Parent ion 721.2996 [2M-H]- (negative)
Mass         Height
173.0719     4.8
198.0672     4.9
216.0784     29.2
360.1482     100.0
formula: C20H19N5O2
fragments: 360.1482 C20H18N5O2-, 216.0784 C11H10N3O2-, 198.0672 C11H8N3O-, 173.0719 C10H9N2O-
smiles: Cc1ccc2[nH]c(CNC(=O)c3ccc4c(c3)[nH]c(=O)n4C3CC3)nc2c1
instrument: Bruker timsTOF Pro 2
collision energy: 60 eV
ccs: 265.1
